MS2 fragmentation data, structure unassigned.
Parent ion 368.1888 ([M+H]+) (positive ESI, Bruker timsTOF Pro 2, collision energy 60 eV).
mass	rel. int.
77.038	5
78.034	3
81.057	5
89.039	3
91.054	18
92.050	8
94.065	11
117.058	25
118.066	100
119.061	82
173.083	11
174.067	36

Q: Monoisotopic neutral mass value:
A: 367.1808
Q: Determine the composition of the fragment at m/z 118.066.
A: C8H8N+
Q: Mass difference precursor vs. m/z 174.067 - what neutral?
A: C11H15FN2
Q: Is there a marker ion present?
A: 77.038 = phenyl
Q: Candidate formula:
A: C20H22FN5O
Q: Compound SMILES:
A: N1(c2cccc(F)c2)CCN(C(=O)c2cc(-c3ccn(C)c3)[nH]n2)C(C)C1
